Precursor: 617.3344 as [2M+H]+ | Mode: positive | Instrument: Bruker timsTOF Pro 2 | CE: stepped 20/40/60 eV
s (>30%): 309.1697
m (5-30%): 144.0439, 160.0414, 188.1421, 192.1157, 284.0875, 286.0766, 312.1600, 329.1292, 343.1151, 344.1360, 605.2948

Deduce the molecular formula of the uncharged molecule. C18H20N4O. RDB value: 11. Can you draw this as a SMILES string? Cn1cc(CC2CCN(C(=O)c3ccc4cc[nH]c4c3)C2)cn1. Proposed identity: 6-{3-[(1-methyl-1H-pyrazol-4-yl)methyl]pyrrolidine-1-carbonyl}-1H-indole.
